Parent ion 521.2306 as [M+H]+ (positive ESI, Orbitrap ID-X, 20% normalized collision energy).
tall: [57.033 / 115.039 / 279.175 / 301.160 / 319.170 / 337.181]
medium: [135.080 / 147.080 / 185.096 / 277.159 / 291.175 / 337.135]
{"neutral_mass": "520.2228", "formula": "C28H37ClO7", "fragments": "337.181 C22H25O3+; 185.096 C13H13O+; 147.080 C10H11O+; 135.080 C9H11O+; 115.039 C5H7O3+; 57.033 C3H5O+", "name": "Beclomethasone dipropionate", "smiles": "CCC(=O)OCC(=O)C1(OC(=O)CC)C(C)CC2C3CCC4=CC(=O)C=CC4(C)C3(Cl)C(O)CC21C"}
